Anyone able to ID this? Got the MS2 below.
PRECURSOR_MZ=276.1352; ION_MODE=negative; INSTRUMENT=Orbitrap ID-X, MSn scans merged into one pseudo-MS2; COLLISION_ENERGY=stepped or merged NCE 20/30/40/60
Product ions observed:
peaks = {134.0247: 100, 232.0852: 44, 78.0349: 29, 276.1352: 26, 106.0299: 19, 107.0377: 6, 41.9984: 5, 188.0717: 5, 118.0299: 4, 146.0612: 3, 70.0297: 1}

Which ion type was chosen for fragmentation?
[M-H]-
Provide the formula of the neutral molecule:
C14H19N3O3
Annotated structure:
NCCOc1ccc(NC(=O)C2CCC(=O)NC2)cc1
